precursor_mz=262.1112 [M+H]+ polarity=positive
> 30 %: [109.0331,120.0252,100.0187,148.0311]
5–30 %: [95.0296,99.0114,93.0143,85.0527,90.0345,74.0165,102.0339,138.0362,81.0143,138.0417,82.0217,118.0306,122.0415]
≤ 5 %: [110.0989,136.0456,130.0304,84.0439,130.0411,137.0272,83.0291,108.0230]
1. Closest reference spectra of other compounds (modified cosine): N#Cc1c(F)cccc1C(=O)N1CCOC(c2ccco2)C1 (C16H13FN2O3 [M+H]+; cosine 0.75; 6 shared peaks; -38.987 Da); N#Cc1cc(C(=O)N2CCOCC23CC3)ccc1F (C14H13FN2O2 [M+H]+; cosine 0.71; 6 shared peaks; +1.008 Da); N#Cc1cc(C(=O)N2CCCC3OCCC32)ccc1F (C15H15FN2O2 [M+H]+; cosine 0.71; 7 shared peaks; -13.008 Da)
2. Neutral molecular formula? C12H12FN5O
3. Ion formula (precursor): C12H13FN5O+
4. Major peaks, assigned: 138.0362 C7H5FNO+; 120.0252 C7H3FN+; 109.0331 C6H4FN+; 102.0339 C7H4N+; 100.0187 C7H2N+; 95.0296 C6H4F+; 93.0143 C6H2F+; 85.0527 C2H5N4+
5. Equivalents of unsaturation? 9
6. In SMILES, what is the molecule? CCCn1nnnc1COc1ccc(C#N)c(F)c1
7. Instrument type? Bruker timsTOF Pro 2
8. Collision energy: 60 eV
9. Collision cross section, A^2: 166.4
